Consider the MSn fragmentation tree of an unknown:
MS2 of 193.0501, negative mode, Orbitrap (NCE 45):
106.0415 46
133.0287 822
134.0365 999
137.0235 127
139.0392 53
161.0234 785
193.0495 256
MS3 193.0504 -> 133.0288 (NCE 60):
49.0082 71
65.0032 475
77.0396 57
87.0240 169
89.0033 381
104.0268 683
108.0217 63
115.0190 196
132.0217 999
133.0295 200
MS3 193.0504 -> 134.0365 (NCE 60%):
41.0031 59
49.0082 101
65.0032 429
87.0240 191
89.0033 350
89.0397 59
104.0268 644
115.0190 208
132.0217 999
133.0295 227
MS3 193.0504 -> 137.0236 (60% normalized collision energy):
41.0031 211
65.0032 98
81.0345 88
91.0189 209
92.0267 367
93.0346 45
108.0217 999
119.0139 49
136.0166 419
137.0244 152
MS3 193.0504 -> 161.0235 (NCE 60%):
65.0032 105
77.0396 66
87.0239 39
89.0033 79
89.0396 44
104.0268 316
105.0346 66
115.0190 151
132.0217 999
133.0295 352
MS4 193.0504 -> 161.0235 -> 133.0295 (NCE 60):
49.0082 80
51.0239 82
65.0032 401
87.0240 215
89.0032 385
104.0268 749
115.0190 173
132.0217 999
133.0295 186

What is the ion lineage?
C10H9O4- -(C2H4O2)-> C8H5O2-
C10H9O4- -(C2H3O2)-> C8H6O2-
C10H9O4- -(C3H4O)-> C7H5O3-
C10H9O4- -(CH4O)-> C9H5O3- -(CO)-> C8H5O2-
{"adduct": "[M-H]-", "formula": "C10H10O4", "class": "Cinnamic acids and derivatives", "name": "Methyl caffeate", "smiles": "COC(=O)C=Cc1ccc(O)c(O)c1"}
